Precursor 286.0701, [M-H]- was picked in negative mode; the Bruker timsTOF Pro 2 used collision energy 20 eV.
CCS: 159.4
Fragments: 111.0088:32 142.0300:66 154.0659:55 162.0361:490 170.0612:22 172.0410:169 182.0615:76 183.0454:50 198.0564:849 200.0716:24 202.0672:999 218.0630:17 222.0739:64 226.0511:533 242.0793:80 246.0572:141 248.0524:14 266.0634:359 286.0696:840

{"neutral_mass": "287.0769", "fragments": "266.0634 C13H10F2NO3-; 226.0511 C13H8NO3-; 202.0672 C12H9FNO-; 198.0564 C12H8NO2-; 162.0361 C9H5FNO-", "formula": "C13H12F3NO3", "smiles": "O=C(O)C1CC1C(=O)NC(c1ccccc1)C(F)(F)F"}
